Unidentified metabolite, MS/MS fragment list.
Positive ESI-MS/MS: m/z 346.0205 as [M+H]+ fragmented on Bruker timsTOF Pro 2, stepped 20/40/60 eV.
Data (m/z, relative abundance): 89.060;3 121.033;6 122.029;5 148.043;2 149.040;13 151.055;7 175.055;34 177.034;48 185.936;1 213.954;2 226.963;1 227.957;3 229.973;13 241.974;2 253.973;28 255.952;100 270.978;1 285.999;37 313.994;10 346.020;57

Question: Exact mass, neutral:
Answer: 345.0124
Question: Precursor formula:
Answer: C12H14BrFN3O3+
Question: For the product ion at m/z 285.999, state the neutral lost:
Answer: C2H4O2
Question: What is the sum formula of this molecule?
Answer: C12H13BrFN3O3
Question: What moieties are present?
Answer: amide, methoxy, benzene ring, imidazole, aryl fluoride, aryl bromide
Question: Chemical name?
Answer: N-(5-bromo-6-fluoro-1H-1,3-benzodiazol-2-yl)-2,3-dimethoxypropanamide
Question: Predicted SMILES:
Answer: COCC(OC)C(=O)Nc1nc2cc(Br)c(F)cc2[nH]1
